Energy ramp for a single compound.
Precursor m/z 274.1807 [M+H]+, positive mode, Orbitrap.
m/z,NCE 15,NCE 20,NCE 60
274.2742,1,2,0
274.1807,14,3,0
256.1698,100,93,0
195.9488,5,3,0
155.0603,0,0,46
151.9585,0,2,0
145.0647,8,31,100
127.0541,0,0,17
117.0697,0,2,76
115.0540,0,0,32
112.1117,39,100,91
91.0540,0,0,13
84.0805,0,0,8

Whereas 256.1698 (C17H22NO+) is the most intense fragment under gentle conditions, 145.0647 (C10H9O+) prevails under harsh ones.
Interpreted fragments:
256.1698 C17H22NO+; 145.0647 C10H9O+; 127.0541 C10H7+; 117.0697 C9H9+; 115.0540 C9H7+; 112.1117 C7H14N+; 91.0540 C7H7+
Write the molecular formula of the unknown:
C17H23NO2
SMILES:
CC(C)(O)C1CCCN1C(=O)C1CC1c1ccccc1
